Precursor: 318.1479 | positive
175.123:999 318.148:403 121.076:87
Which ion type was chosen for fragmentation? [M+H]+. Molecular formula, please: C16H20ClN5. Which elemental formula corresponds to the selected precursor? C16H21ClN5+. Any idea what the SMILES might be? CN(c1ncc(Cl)cn1)C1CCN(Cc2ccccn2)CC1. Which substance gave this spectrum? 5-chloro-N-methyl-N-{1-[(pyridin-2-yl)methyl]piperidin-4-yl}pyrimidin-2-amine. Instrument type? Orbitrap ID-X. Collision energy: 20% (normalized).
